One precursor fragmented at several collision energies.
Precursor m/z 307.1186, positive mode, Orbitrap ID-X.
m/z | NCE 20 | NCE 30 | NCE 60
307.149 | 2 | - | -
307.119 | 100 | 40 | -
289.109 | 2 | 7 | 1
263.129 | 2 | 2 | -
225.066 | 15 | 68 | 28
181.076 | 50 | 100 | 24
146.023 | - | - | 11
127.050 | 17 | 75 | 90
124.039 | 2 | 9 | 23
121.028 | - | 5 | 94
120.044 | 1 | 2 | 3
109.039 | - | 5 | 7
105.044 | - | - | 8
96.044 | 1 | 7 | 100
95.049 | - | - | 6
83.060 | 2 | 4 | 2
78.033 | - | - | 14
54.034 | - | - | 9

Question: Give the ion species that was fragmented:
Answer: [M+H]+
Question: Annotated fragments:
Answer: 225.066 C13H9N2O2+; 181.076 C12H9N2+; 146.023 C8H4NO2+; 78.033 C5H4N+
Question: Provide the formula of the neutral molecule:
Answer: C17H14N4O2
Question: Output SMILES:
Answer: Cn1ccnc1C(=O)c1ccc(NC(=O)c2ccccn2)cc1
